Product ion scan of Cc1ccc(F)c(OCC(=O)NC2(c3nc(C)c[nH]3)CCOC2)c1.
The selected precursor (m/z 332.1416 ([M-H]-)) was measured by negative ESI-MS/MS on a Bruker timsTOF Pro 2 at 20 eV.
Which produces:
(128.029,100)
(182.058,17)
(293.123,32)
CCS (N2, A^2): 195.6
